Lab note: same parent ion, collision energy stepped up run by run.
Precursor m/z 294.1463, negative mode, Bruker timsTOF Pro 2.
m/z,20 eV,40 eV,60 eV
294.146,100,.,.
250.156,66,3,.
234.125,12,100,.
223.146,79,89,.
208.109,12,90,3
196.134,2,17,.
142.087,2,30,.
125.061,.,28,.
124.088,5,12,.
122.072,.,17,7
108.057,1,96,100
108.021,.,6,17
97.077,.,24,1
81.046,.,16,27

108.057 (C5H6N3-) becomes the base peak at high energy, while 294.146 (C14H20N3O4-) holds that role at low energy.
- The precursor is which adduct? [M-H]-
- MolecularFormula: C14H21N3O4
- What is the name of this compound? 2-methyl-2-[4-(2-methyloxane-4-amido)-1H-pyrazol-1-yl]propanoic acid
- Inferred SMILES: CC1CC(C(=O)Nc2cnn(C(C)(C)C(=O)O)c2)CCO1
